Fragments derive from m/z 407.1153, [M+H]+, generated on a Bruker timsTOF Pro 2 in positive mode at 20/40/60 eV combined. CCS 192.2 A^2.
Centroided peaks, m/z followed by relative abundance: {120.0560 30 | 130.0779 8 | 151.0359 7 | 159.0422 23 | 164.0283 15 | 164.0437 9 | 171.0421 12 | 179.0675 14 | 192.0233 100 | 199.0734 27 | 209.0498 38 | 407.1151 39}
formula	C19H17F3N4OS
smiles	Cn1cc(-c2nc(C(=O)NCC3(c4cccc(C(F)(F)F)c4)CC3)cs2)cn1
